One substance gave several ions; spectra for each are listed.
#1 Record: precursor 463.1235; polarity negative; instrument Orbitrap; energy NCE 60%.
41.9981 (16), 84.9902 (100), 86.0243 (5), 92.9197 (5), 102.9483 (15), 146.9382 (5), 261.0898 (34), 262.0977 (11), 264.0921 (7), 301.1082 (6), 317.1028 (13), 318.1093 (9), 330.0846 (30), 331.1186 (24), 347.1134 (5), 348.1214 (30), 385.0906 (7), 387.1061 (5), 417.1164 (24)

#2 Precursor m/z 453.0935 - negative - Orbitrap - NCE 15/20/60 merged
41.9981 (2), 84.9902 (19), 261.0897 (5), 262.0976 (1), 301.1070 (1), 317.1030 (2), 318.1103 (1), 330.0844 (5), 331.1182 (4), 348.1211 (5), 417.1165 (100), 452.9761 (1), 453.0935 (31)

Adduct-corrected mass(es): 418.1253 from 463.1235 as [M+HCOO]-, 418.1241 from 453.0935 as [M+Cl]-.
- Identify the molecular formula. C20H17F3N4O3
- What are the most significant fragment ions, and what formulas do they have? from the [M+HCOO]- precursor, 417.1164 C20H16F3N4O3-, 331.1186 C17H14F3N4-, 262.0977 C16H12N3O-, 84.9902 CF3O-, 41.9981 CNO-
- Structure, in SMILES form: O=C(NCCO)c1cccc(-c2cc(Nc3ccc(OC(F)(F)F)cc3)ncn2)c1
- What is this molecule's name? GNF-5
